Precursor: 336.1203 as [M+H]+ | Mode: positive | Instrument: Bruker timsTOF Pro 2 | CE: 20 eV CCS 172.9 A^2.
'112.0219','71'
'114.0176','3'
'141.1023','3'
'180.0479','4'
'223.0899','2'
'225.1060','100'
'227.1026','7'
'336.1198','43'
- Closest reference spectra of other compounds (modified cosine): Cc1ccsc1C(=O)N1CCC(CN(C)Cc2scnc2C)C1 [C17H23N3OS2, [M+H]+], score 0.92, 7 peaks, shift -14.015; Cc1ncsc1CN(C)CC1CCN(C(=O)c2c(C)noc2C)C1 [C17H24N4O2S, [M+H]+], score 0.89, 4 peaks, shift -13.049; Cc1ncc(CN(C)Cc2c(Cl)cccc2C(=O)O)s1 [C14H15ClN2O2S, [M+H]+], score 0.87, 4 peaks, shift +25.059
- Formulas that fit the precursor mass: C16H21N3OS2 (+1.3 ppm), C10H18ClF4N5O (-1.7 ppm), C13H14FN7O3 (-3.6 ppm), C11H21F4N3S2 (+5.1 ppm), C9H22FN3O7S (-9.6 ppm); 67 CHNOPSFCl formulas within 10 ppm
- Provide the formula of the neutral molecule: C16H21N3OS2
- Rings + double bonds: 8
- Structural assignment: Cc1ncsc1CN(C)CC1CCN(C(=O)c2cccs2)C1
